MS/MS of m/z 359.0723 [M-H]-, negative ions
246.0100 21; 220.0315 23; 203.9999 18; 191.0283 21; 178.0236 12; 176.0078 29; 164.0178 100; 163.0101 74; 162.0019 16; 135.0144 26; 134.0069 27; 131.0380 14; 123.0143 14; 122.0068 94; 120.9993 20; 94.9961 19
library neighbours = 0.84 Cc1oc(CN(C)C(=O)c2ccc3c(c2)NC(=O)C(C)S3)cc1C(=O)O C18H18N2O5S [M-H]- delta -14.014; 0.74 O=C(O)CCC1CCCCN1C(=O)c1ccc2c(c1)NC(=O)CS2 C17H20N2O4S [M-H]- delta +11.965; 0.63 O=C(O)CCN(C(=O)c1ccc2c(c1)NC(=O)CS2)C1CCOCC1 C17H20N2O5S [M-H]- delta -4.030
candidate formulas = C15H19ClFN2O3P (-2.8 ppm), C17H16N2O5S (+4.4 ppm), C15H18FO7P (+6.0 ppm), C19H17ClO5 (+8.7 ppm); 135 CHNOPSFCl formulas within 10 ppm
formula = C17H16N2O5S
groups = carboxylic acid; amide; lactam; thioether; benzene ring; furan
smiles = Cc1oc(CN(C)C(=O)c2ccc3c(c2)NC(=O)CS3)cc1C(=O)O
instrument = Bruker timsTOF Pro 2
collision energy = 60 eV
ccs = 181.5
